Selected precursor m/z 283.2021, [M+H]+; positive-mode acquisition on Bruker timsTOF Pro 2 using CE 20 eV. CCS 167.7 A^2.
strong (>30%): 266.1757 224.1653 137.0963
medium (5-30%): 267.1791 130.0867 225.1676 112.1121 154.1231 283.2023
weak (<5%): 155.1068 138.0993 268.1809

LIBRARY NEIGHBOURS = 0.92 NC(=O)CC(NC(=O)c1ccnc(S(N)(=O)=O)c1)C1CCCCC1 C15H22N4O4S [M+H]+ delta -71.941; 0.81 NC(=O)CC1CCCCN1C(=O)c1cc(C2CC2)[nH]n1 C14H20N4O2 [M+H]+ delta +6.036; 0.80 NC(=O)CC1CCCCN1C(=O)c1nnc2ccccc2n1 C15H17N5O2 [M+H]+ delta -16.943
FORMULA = C15H26N2O3
FRAGMENTS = 266.1757 C15H24NO3+; 224.1653 C13H22NO2+; 137.0963 C9H13O+; 130.0867 C6H12NO2+; 112.1121 C7H14N+
SMILES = NC(=O)CC(NC(=O)CC1CCCO1)C1CCCCC1
